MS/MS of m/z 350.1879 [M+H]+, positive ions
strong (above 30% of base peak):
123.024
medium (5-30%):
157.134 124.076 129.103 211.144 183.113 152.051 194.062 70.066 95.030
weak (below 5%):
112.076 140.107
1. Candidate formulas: C18H24FN3O3 (+1.3 ppm), C16H26F3N3S (+1.9 ppm), C10H25F2N5O6 (+9.5 ppm); 38 CHNOPSFCl formulas within 10 ppm
2. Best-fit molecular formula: C18H24FN3O3
3. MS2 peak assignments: 157.134 C8H17N2O+, 124.076 C7H10NO+, 123.024 C7H4FO+
4. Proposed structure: C(=O)(NCCC(=O)N1CCC(N2CCOCC2)C1)c1ccc(F)cc1
5. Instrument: Bruker timsTOF Pro 2
6. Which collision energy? 40 eV
7. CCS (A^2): 174.2
